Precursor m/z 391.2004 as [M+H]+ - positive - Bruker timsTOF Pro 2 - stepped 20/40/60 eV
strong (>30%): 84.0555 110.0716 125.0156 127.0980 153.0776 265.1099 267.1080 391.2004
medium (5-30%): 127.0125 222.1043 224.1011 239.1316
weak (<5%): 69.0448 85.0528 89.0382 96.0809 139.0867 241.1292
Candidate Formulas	C19H27ClN6O (-0.9 ppm), C21H27FN2O4 (-6.1 ppm), C10H28FN8O5P (+6.9 ppm), C17H28F2N4O2S (+7.7 ppm); 85 CHNOPSFCl formulas within 10 ppm
Formula	C19H27ClN6O
Fragments	265.1099 C14H18ClN2O+, 239.1316 C13H20ClN2+, 222.1043 C13H17ClN+, 153.0776 C6H9N4O+, 127.0980 C5H11N4+, 125.0156 C7H6Cl+, 110.0716 C5H8N3+, 84.0555 C3H6N3+
Diagnostic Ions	125.0156 = chlorobenzyl
Name	1-({1-[(2-chlorophenyl)methyl]piperidin-4-yl}methyl)-3-[1-(4-methyl-4H-1,2,4-triazol-3-yl)ethyl]urea
Smiles	CC(NC(=O)NCC1CCN(Cc2ccccc2Cl)CC1)c1nncn1C
